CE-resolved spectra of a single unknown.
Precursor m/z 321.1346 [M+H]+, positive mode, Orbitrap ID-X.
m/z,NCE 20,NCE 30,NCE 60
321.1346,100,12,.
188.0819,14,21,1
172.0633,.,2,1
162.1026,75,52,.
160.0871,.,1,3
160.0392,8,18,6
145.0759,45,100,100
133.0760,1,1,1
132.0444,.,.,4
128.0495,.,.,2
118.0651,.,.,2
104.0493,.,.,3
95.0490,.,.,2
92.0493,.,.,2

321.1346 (C18H17N4O2+) is most intense at low collision energy but is overtaken by 145.0759 (C9H9N2+) at high collision energy.
Proposed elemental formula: C18H16N4O2. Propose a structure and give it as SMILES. Cn1c(CNC(=O)Cc2noc3ccccc23)nc2ccccc21.
